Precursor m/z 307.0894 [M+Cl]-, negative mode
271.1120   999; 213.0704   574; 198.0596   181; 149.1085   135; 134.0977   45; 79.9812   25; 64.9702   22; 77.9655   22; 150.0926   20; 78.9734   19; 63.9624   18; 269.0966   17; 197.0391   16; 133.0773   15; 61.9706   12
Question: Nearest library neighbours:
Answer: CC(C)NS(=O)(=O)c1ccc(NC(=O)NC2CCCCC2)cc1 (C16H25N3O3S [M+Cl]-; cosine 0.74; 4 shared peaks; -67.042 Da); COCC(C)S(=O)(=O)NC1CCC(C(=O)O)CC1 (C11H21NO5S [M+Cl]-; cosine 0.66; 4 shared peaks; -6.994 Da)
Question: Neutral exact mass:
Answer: 272.1195
Question: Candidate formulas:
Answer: C20H16O (-0.4 ppm), C10H14F2N6O (+1.0 ppm), C12H20N2O3S (+2.0 ppm), C9H21FN2O4S (-2.2 ppm), C15H16F4 (+4.4 ppm); 12 CHNOPSFCl formulas within 5 ppm
Question: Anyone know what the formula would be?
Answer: C12H20N2O3S
Question: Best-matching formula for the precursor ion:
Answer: C12H20ClN2O3S-
Question: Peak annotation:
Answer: 271.1120 C12H19N2O3S-; 213.0704 C9H13N2O2S-; 198.0596 C9H12NO2S-; 134.0977 C9H12N-
Question: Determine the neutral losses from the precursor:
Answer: ClH (hydrogen chloride) to 271.1120
Question: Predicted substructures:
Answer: alcohol, sulfonamide, pyridine
Question: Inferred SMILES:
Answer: c1cc(S(=O)(=O)NCC(C)O)cnc1C(C)(C)C
Question: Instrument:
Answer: Orbitrap ID-X, MSn scans merged into one pseudo-MS2
Question: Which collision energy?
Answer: stepped or merged NCE 15/20/40/60
